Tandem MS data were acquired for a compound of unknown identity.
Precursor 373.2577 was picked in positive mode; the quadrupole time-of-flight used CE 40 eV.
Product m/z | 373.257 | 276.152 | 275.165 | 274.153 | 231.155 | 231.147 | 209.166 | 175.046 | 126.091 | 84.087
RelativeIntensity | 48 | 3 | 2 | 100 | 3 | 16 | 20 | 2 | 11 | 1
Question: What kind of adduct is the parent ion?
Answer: [M+Na]+
Question: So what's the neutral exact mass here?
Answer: 350.2682
Question: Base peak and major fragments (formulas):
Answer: 274.153 C13H21N3NaO2+; 231.147 C12H20N2NaO+; 209.166 C12H21N2O+; 126.091 C7H12NO+
Question: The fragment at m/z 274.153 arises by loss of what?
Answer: C6H13N
Question: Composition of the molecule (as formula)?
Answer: C19H34N4O2
Question: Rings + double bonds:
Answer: 5
Question: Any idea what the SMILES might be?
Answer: CC1CCN(C(=O)NCC(NC(=O)N2CCC(C)CC2)C2CC2)CC1
Question: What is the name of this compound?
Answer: N-{1-cyclopropyl-2-[(4-methylpiperidine-1-carbonyl)amino]ethyl}-4-methylpiperidine-1-carboxamide
